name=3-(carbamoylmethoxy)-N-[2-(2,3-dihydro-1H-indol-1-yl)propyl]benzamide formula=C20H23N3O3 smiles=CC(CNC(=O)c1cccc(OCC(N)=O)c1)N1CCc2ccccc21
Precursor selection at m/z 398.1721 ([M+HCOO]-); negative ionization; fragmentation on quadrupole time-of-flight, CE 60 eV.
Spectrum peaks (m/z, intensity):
295.1456 27 C18H19N2O2-
176.0711 37 C10H10NO2-
175.0854 9
161.0482 2 C9H7NO2-
148.0410 20 C8H6NO2-
136.0396 4 C7H6NO2-
133.0300 4 C8H5O2-
118.0657 80 C8H8N-
116.0499 100 C8H6N-
93.0352 7 C6H5O-
92.0509 5 C6H6N-
92.0269 3
Collision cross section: 194.7
